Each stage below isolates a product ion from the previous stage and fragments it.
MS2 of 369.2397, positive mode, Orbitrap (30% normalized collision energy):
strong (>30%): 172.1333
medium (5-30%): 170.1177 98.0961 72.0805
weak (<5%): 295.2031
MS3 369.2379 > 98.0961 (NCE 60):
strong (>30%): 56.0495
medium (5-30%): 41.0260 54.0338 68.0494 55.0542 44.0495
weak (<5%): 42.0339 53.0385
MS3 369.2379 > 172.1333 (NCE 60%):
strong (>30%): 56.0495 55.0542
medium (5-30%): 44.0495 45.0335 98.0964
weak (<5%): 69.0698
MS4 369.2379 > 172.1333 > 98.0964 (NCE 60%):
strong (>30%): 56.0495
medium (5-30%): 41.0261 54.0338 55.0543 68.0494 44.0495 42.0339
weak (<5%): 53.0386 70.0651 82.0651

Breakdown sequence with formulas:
C19H33N2O5+ -(C13H21NO5)-> C6H12N+
C19H33N2O5+ -(C10H15NO3)-> C9H18NO2+ -(C3H6O2)-> C6H12N+
ADDUCT: [M+H]+
FORMULA: C19H32N2O5
CLASS: Carboxylic acids and derivatives / Amino acids, peptides, and analogues
SMILES: O=C(OCC)C(CCC)NC(C)C(=O)N1C(C(=O)O)CC2CCCCC21
NAME: Perindopril
